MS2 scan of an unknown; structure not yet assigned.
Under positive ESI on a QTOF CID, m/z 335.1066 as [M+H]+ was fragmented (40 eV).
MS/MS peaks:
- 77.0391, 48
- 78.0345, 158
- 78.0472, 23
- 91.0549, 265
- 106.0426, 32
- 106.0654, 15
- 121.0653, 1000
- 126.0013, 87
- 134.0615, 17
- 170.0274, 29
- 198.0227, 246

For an [M+H]+ ion, the uncharged species has mass 335.1066 - 1.0073 = 334.0993 Da.
Taking C16H18N2O4S from the 88 candidates at 10 ppm (+1.8 ppm error, RDBE 9).
Diagnostic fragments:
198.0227 C8H8NO3S+, loss of C8H11NO
126.0013 C5H4NOS+, loss of C11H15NO3
121.0653 C8H9O+, loss of C8H10N2O3S
106.0426 C7H6O+, loss of C9H13N2O3S
91.0549 C7H7+, loss of C9H12N2O4S; benzyl/tropylium
78.0345 C5H4N+, loss of C11H15NO4S
77.0391 C6H5+, loss of C10H14N2O4S; phenyl
Product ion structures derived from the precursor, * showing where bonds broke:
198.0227 *C(=O)C(C)S(=O)(=O)c1ccccn1
121.0653 *Cc1cccc(OC)c1
106.0426 *c1cccc(OC)c1
91.0549 *Cc1cccc(*)c1
The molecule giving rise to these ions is COc1cccc(CNC(=O)C(C)S(=O)(=O)c2ccccn2)c1 (C16H18N2O4S).
